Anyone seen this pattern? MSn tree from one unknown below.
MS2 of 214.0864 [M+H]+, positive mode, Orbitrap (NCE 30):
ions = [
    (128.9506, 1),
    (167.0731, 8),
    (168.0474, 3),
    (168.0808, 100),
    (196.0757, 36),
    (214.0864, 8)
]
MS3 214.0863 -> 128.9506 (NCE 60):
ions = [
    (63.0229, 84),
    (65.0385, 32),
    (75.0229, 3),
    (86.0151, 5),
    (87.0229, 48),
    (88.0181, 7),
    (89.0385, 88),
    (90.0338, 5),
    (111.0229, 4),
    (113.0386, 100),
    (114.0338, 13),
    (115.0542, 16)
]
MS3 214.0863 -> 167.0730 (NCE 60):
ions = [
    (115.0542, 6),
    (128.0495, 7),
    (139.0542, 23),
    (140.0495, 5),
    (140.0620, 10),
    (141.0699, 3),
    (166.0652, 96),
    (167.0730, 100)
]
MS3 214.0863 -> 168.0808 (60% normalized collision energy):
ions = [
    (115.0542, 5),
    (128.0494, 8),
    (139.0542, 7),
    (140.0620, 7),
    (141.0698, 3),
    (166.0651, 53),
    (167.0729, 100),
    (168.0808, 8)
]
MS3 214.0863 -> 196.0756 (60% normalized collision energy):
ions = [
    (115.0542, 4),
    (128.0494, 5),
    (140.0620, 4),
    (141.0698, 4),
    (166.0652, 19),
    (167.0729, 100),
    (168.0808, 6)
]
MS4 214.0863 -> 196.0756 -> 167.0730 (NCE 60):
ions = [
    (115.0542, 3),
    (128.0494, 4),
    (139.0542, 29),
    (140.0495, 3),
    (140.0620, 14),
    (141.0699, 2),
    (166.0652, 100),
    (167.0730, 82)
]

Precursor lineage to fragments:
C13H12NO2+ -(CH3O2)-> C12H9N+
C13H12NO2+ -(CH2O2)-> C12H10N+
C13H12NO2+ -(H2O)-> C13H10NO+ -(CHO)-> C12H9N+
What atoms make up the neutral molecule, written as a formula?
C13H11NO2
Proposed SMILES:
O=C(O)C1(c2nccc3ccccc23)CC1
Exam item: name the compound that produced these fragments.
1-(isoquinolin-1-yl)cyclopropane-1-carboxylic acid
